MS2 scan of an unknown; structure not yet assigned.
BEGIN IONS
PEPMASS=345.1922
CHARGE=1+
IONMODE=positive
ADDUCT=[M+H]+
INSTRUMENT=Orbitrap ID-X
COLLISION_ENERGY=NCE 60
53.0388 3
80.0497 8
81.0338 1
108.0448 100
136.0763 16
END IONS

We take [M+H]+, so the intact neutral weighs 345.1922 - 1.0073 = 344.1849 Da.
23 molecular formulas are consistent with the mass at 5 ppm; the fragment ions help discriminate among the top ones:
C18H24N4O3 +0.2 ppm, 100%
C11H24N10OS -1.8 ppm, 100%
C13H25ClN8O +2.7 ppm, 100%
Fragment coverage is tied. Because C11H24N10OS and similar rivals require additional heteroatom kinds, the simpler C18H24N4O3 is chosen (+0.2 ppm; RDBE 9).
Diagnostic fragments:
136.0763 C8H10NO+, loss of C10H15N3O2
108.0448 C6H6NO+, loss of C12H19N3O2
80.0497 C5H6N+, loss of C13H19N3O3
Fragment-to-structure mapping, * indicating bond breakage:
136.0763 *Cc1ccc(OCC)nc1
Best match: 3-{1-[(6-ETHOXYPYRIDIN-3-YL)METHYL]PYRROLIDIN-3-YL}-1-[(FURAN-2-YL)METHYL]UREA (C18H24N4O3), SMILES CCOc1ccc(CN2CCC(NC(=O)NCc3ccco3)C2)cn1
